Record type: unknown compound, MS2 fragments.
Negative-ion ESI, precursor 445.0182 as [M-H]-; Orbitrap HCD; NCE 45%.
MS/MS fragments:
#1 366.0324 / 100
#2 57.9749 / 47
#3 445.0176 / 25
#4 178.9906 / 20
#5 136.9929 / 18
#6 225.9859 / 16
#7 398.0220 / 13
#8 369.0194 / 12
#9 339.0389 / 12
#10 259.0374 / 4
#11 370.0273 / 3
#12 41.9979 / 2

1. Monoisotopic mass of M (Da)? 446.0274
2. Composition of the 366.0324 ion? C18H11ClN4OS-
3. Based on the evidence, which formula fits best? C19H15ClN4O3S2
4. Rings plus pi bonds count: 14
5. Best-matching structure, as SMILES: CS(=O)(=O)c1ccc2nc(NC(=O)c3cccc(Cn4cc(Cl)cn4)c3)sc2c1
6. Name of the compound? 3-[(4-chloro-1H-pyrazol-1-yl)methyl]-N-[6-(methylsulfonyl)-1,3-benzothiazol-2-yl]benzamide
